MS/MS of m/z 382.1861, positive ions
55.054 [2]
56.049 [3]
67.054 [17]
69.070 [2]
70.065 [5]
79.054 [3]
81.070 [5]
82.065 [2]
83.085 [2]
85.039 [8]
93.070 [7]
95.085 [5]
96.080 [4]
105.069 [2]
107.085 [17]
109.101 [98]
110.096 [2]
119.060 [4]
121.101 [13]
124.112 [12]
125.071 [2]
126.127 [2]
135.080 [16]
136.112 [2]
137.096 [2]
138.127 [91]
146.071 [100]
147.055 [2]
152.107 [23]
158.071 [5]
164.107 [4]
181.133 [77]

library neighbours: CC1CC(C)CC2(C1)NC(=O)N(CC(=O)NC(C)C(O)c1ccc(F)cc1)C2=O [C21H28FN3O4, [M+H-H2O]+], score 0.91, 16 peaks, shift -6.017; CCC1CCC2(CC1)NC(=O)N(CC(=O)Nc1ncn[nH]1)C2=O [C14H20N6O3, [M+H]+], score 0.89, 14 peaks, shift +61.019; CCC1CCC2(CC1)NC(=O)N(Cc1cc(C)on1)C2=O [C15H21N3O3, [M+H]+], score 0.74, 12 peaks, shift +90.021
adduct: [M+H]+
formula: C20H23N5O3
fragments: 146.071 C8H8N3+; 138.127 C9H16N+; 109.101 C8H13+
rdbe: 12
groups: amide, imide, urea, benzene ring
smiles: CC1CC(C)CC2(C1)NC(=O)N(CC(=O)Nc1ccc3nccnc3c1)C2=O
instrument: Orbitrap ID-X
collision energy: NCE 60
